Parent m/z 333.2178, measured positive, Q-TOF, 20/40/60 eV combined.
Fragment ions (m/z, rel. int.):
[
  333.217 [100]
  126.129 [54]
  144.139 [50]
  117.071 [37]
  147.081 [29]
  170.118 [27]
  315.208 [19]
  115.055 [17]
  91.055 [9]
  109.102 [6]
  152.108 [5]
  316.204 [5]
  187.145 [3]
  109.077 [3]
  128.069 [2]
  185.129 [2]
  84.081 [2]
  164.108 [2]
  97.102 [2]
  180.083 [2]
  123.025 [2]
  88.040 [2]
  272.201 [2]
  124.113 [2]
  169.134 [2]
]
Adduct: [M+H]+
Formula: C19H28N2O3
Smiles: CC1(C)CC(O)CCN(C(=O)NCc2cccc3c2CCOC3)C1
